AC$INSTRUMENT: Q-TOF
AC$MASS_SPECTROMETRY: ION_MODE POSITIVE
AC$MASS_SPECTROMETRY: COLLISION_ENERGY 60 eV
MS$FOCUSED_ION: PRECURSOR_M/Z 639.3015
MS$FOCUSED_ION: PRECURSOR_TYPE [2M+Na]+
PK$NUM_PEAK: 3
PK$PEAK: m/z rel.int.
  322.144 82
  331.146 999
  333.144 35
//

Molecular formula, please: C16H24N2O2S
Number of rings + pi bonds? 6
